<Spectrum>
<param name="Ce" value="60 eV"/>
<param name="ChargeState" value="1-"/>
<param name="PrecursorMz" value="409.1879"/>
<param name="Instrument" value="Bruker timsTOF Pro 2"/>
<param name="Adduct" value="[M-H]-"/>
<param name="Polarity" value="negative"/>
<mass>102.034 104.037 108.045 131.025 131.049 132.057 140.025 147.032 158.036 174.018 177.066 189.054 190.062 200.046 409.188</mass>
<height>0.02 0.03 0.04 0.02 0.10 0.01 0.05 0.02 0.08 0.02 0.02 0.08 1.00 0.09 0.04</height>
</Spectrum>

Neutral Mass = 410.1954
Formula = C22H26N4O4
Smiles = COC(=O)c1n[nH]c2ccc(NC(=O)CNC(=O)C34CC5CC(CC(C5)C3)C4)cc12
